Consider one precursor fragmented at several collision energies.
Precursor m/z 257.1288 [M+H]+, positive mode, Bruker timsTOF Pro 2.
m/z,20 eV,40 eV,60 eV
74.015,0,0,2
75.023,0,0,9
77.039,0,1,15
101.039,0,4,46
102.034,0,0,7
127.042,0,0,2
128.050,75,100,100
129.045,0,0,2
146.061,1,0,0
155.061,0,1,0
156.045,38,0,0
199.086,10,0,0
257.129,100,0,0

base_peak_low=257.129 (C15H17N2O2+); base_peak_high=128.050 (C9H6N+)
Which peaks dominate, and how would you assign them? 199.086 C12H11N2O+, 156.045 C10H6NO+, 128.050 C9H6N+, 77.039 C6H5+. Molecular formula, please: C15H16N2O2. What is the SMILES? CC1COCCN1C(=O)c1nccc2ccccc12.
